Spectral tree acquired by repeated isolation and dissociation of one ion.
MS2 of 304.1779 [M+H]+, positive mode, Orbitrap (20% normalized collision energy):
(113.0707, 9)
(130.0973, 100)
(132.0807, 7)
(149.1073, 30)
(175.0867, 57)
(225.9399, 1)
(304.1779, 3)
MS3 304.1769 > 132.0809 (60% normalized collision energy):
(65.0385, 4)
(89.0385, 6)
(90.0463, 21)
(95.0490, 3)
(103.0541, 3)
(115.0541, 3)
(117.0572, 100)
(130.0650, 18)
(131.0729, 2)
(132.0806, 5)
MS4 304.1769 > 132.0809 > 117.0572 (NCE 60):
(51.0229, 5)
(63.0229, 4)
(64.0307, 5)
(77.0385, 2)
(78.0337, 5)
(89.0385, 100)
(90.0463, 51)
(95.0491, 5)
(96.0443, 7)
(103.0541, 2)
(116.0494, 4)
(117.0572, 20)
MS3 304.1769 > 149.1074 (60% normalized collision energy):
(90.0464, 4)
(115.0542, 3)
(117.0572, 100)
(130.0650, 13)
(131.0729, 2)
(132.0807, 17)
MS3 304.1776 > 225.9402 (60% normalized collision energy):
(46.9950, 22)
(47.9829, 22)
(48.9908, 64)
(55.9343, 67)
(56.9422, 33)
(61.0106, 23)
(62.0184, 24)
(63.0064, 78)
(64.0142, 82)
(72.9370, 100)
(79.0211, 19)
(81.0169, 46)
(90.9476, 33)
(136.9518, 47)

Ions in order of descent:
C15H22N5O2+ -(C6H12N4O2)-> C9H10N+ -(CH3)-> C8H7N+
C15H22N5O2+ -(C6H9N3O2)-> C9H13N2+
Which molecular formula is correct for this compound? C15H21N5O2
Inferred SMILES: O=C(NCCN1CCNC1=O)NC1CCCc2cccnc21
